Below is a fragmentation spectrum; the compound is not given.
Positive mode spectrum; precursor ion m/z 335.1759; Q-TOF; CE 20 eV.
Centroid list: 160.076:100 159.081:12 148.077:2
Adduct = [M+H]+
Neutral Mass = 334.1681
Precursor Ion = C21H23N2O2+
Fragments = 160.076 C10H10NO+, 159.081 C11H11O+
Formula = C21H22N2O2
Rdbe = 12
Groups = amide, lactam, benzene ring
Smiles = CN1C(=O)Cc2cc(CNC(=O)c3cccc4c3CCCC4)ccc21
